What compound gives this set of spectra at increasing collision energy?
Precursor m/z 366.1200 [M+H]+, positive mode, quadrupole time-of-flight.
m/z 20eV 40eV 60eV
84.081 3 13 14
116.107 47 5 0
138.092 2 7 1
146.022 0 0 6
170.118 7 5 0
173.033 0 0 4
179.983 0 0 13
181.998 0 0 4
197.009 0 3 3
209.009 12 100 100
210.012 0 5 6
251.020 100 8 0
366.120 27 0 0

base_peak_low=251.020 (C9H7ClF3N2O+); base_peak_high=209.009 (C7H5ClF3N2+)
formula: C15H19ClF3N3O2
smiles: c1(NCCC(=O)N2CCCC(OC)C2)ncc(C(F)(F)F)cc1Cl
